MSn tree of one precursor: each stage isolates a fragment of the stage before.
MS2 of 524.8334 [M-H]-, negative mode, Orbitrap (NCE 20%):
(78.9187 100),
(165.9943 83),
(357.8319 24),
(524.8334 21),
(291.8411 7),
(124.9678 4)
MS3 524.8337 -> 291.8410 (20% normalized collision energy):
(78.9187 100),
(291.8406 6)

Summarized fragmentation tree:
C13H5Br2F6N2O2S- -(C6H4F5NOS)-> C7HBr2FNO-
FORMULA: C13H6Br2F6N2O2S
CLASS: Thiazoles
SMILES: Cc1nc(C(F)(F)F)c(C(=O)Nc2c(Br)cc(OC(F)(F)F)cc2Br)s1
NAME: Thifluzamide
